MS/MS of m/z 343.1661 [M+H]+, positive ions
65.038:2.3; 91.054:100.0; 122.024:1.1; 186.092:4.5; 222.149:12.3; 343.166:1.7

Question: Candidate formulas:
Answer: C17H27O5P (-2.3 ppm), C19H22N2O4 (+2.5 ppm), C9H20F2N8O4 (+3.7 ppm), C11H26N4O6S (+4.4 ppm), C14H31ClN2OS2 (+6.4 ppm); 56 CHNOPSFCl formulas within 10 ppm
Question: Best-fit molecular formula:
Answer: C19H22N2O4
Question: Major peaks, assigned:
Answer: 186.092 C12H12NO+; 91.054 C7H7+
Question: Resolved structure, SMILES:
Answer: c1nc(OCc2ccccc2)ccc1C(=O)N(CCC(=O)O)C(C)C
Question: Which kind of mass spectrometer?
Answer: Bruker timsTOF Pro 2
Question: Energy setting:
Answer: stepped 20/40/60 eV
Question: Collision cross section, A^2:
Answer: 185.1
